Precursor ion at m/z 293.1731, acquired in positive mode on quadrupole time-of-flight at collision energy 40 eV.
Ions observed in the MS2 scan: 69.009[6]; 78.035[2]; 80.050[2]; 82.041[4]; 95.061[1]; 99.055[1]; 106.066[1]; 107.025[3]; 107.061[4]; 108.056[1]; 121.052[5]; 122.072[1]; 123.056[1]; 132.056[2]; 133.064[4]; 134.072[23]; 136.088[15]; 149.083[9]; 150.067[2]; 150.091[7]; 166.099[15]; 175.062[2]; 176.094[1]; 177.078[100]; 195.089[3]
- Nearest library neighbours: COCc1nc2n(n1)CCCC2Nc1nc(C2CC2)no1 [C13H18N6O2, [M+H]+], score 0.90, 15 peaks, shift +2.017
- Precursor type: [M+H]+
- So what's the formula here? C13H20N6O2
- Main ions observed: 166.099 C8H12N3O+; 149.083 C7H9N4+; 136.088 C7H10N3+; 134.072 C7H8N3+; 69.009 C2HN2O+
- Count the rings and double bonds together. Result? 7
- Does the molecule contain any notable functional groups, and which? methoxy
- Proposed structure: COCc1nc2n(n1)CCCC2Nc1nc(C(C)C)no1
